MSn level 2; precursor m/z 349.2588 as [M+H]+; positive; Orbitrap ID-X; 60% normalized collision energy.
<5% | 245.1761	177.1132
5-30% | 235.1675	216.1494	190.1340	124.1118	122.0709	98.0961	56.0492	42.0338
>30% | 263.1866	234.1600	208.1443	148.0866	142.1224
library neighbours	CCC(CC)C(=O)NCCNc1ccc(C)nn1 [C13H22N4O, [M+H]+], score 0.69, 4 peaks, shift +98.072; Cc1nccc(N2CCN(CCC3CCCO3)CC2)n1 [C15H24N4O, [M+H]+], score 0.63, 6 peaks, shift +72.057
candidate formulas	C14H33ClN8 (-0.4 ppm), C19H40OS2 (-1.5 ppm), C12H29FN10O (+1.5 ppm), C19H32N4O2 (-2.9 ppm), C12H32N10S (-4.8 ppm); 9 CHNOPSFCl formulas within 5 ppm
formula	C19H32N4O2
fragments	263.1866 C14H23N4O+; 234.1600 C13H20N3O+; 208.1443 C11H18N3O+; 148.0866 C8H10N3+; 142.1224 C8H16NO+; 122.0709 C6H8N3+; 98.0961 C6H12N+; 56.0492 C3H6N+
smiles	Cc1cc(N2CCC(C)(O)CC2)nc(C(C)N2CCC(C)(O)CC2)n1
